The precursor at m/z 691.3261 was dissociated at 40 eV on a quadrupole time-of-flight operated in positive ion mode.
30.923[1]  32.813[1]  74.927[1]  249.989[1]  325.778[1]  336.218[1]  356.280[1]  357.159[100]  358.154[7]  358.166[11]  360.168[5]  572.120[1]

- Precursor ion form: [2M+Na]+
- Suggest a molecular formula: C18H23FN2O3
